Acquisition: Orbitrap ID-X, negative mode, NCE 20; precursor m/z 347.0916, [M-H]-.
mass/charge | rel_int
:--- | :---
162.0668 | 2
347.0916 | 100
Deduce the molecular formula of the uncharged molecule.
C16H17ClN4O3
Elemental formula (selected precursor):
C16H16ClN4O3-
What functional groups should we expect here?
amide; methoxy; benzene ring; pyrrolidine; pyrimidine; aryl chloride
Putative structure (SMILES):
COc1cc(C(=O)NC2CCN(c3cc(=O)[nH]cn3)C2)ccc1Cl
